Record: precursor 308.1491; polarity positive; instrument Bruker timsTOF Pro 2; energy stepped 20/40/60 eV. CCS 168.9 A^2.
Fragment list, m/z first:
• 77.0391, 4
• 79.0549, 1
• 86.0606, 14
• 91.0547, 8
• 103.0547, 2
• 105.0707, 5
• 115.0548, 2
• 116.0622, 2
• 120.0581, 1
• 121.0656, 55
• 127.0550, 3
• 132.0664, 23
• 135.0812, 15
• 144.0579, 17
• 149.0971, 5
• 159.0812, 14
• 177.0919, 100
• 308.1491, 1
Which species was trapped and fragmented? [M+H]+
Exact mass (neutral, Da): 307.1420
Determine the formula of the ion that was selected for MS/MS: C16H22NO5+
Peak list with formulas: 177.0919 C11H13O2+, 132.0664 C5H10NO3+, 121.0656 C8H9O+
Any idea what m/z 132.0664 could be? C5H10NO3+
Loss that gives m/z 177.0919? C5H9NO3
Characteristic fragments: 121.0656 = methoxybenzyl; 91.0547 = benzyl/tropylium; 77.0391 = phenyl
Formula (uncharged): C16H21NO5
In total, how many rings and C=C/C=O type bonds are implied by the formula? 7
Substructure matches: carboxylic acid; amide; methoxy; benzene ring; morpholine
Annotation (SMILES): COc1ccc(CCCC(=O)N2CCOCC2C(=O)O)cc1
